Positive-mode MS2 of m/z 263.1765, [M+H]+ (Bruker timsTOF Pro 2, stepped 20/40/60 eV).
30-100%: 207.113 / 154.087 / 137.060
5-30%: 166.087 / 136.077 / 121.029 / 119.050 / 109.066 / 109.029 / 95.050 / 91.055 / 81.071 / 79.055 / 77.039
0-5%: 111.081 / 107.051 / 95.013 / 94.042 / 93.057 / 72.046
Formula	C15H22N2O2
Smiles	CC(C)c1ccoc1C(=O)N(CCC#N)C(C)(C)C
